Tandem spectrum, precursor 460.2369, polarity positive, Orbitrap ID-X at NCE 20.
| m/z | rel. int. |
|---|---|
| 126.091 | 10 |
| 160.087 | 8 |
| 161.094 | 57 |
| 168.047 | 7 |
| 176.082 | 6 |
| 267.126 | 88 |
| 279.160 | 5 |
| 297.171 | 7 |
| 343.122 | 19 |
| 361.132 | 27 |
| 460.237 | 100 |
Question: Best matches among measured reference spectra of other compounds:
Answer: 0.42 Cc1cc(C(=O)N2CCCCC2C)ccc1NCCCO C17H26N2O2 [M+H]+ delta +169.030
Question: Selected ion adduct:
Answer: [M+H]+
Question: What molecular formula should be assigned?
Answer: C23H33N5O3S
Question: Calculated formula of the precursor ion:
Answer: C23H34N5O3S+
Question: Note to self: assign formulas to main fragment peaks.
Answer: 361.132 C17H21N4O3S+; 343.122 C17H19N4O2S+; 267.126 C12H19N4OS+; 161.094 C9H11N3+; 160.087 C9H10N3+; 126.091 C7H12NO+
Question: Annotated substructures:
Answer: amide; sulfonamide; pyridine; piperidine; piperazine
Question: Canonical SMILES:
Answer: n1ccccc1N1CCN(S(=O)(=O)c2c(C(=O)N3CCC(C)CC3)c(C)n(C)c2C)CC1
Question: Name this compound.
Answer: 1-(PYRIDIN-2-YL)-4-{[1,2,5-TRIMETHYL-4-(4-METHYLPIPERIDINE-1-CARBONYL)-1H-PYRROL-3-YL]SULFONYL}PIPERAZINE
